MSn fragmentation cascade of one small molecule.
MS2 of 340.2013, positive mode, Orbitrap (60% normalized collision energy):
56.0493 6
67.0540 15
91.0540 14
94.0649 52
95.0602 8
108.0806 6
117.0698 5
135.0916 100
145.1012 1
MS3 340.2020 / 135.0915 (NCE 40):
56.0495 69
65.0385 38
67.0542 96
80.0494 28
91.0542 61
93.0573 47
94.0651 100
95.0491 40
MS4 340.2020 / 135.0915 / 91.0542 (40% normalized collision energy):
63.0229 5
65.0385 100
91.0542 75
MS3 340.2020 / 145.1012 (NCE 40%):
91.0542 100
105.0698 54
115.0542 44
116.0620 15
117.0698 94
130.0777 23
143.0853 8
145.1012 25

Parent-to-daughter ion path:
C20H26N3O2+, minus C12H15NO2 gives C8H11N2+, minus CH4N2 gives C7H7+
C20H26N3O2+, minus C9H13N3O2 gives C11H13+
Ion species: [M+H]+
Anyone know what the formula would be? C20H25N3O2
Structure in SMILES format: c1cccc(C2OCCCC2C(=O)NCc2cc(C3CC3)nn2C)c1
